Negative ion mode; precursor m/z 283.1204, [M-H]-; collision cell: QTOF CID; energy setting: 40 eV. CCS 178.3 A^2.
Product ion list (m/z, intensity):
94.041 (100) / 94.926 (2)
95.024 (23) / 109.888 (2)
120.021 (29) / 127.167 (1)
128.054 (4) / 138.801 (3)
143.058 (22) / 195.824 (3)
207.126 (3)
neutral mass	284.1273
precursor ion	C15H15N4O2-
fragments	120.021 C5H2N3O-; 94.041 C4H4N3-
formula	C15H16N4O2
rdbe	10
groups	amide; benzene ring
smiles	c1ccc(C(=O)Nc2cnccn2)cc1C(=O)NCCC
